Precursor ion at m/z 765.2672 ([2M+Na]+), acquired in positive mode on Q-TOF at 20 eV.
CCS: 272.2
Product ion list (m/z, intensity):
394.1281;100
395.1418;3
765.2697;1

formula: C18H18FN5O3
